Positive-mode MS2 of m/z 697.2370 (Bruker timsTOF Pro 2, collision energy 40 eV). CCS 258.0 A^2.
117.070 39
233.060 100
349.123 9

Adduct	[2M+H]+
Formula	C17H20N2O4S
Fragments	117.070 C9H9+
Rdbe	9
Smiles	CN(C(=O)c1coc(S(=O)(=O)N(C)C)c1)C1CCc2ccccc21
